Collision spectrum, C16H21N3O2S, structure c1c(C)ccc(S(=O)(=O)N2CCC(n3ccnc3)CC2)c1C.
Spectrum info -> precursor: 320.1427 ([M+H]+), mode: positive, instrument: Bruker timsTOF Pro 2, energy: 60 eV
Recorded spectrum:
# above 30% of base peak
77.0388 [C6H5+], 79.0546, 103.0550 [C8H7+], 105.0706 [C8H9+]
# below 5%
69.0452 [C3H5N2+], 82.0651 [C5H8N+]
